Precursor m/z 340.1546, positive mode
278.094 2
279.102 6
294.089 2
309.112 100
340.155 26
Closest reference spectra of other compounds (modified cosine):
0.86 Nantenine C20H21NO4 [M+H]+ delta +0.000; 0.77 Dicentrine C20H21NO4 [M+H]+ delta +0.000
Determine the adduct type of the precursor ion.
[M+H]+
Molecular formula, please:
C20H21NO4
Any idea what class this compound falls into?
Alkaloids and derivatives / Aporphines
Connectivity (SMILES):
COc1ccc2c(c1OC)CC1c3c(cc4c(c3-2)OCO4)CCN1C
Identify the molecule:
Crebanine
MS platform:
Orbitrap ID-X
CE:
20% (normalized)
